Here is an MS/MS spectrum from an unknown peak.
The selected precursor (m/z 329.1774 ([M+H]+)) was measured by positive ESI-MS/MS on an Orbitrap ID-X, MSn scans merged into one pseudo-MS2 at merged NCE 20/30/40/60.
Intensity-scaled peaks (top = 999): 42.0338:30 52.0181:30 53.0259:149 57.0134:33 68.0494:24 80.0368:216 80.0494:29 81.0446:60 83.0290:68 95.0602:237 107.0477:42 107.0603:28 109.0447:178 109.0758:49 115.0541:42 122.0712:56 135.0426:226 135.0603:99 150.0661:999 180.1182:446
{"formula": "C18H21FN4O", "smiles": "CCc1ncc(NC(=O)N2CCC(Cc3ccc(F)cc3)C2)cn1"}
